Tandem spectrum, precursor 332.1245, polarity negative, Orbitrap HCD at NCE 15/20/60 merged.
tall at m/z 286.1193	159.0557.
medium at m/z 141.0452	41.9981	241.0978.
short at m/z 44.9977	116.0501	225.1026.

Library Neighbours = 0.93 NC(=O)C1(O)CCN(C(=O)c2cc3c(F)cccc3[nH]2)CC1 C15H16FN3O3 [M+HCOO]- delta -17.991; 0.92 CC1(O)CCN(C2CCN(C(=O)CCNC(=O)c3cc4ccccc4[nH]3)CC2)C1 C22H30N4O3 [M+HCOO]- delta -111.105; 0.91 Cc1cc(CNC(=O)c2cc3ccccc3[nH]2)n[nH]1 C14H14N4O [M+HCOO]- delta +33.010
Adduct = [M+HCOO]-
Formula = C15H17N3O3
Diagnostic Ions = 41.9981 = cyanate
Rdbe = 9
Smiles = c1cc2cccc(C(=O)N3CCC(O)(C(N)=O)CC3)c2[nH]1
Name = 4-hydroxy-1-(1H-indole-7-carbonyl)piperidine-4-carboxamide
